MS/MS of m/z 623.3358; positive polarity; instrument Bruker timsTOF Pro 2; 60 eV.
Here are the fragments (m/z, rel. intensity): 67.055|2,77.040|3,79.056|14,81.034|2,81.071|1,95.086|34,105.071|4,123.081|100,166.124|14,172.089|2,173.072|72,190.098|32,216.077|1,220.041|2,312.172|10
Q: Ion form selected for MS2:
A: [2M+H]+
Q: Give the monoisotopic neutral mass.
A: 311.1634
Q: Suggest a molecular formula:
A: C18H21N3O2
Q: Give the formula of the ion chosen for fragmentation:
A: C36H43N6O4+
Q: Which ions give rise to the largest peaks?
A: 173.072 C10H9N2O+; 123.081 C8H11O+; 95.086 C7H11+
Q: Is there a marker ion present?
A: 77.040 = phenyl
Q: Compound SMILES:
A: O=C(NCCn1ncc2ccccc2c1=O)C1C2CCCCC21
